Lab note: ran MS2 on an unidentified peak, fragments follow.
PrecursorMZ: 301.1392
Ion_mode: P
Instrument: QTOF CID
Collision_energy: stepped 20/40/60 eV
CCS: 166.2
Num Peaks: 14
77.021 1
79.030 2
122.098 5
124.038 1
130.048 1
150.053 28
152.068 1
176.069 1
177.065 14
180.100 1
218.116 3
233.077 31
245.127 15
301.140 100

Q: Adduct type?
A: [M+H]+
Q: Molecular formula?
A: C12H15F3N6
Q: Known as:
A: N-cyclopentyl-N-(3,3,3-trifluoropropyl)-[1,2,3,4]tetrazolo[1,5-b]pyridazin-6-amine
Q: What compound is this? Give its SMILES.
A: FC(F)(F)CCN(c1ccc2nnnn2n1)C1CCCC1
